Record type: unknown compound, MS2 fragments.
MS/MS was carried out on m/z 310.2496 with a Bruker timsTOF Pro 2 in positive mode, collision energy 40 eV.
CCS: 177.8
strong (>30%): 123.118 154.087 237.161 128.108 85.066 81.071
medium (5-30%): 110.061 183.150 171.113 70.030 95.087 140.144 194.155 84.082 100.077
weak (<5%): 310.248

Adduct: [M+H]+
Formula: C17H31N3O2
Smiles: CC1(C)CC(NC(=O)N2CCOC3(CCC3)C2)CC(C)(C)N1
